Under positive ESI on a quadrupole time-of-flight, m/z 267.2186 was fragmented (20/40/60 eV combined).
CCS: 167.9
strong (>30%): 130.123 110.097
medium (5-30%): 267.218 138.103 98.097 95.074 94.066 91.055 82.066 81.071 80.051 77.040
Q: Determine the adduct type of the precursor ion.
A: [M+H]+
Q: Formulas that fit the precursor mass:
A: C11H27FN4O2 (-1.8 ppm), C14H26N4O (+2.5 ppm), C7H23FN10 (+8.3 ppm)
Q: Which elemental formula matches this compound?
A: C14H26N4O
Q: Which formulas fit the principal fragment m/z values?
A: 138.103 C7H12N3+; 130.123 C7H16NO+; 110.097 C7H12N+; 98.097 C6H12N+; 94.066 C6H8N+; 82.066 C5H8N+; 81.071 C6H9+; 80.051 C5H6N+
Q: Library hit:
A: rac-(1R,2R)-2-methoxy-N-[1-(1-propyl-1H-1,2,3-triazol-4-yl)ethyl]cyclohexan-1-amine
Q: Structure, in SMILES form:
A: CCCn1cc(C(C)NC2CCCCC2OC)nn1
